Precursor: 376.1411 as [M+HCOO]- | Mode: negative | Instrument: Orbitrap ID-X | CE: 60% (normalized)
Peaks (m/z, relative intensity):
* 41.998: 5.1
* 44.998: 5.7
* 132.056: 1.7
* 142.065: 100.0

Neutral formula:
C19H17N5O
Which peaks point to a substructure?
41.998 = cyanate
List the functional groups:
urea; benzene ring; pyridine
Q: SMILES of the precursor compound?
O=C(NCCc1nnc2ccccn12)Nc1cccc2ccccc12
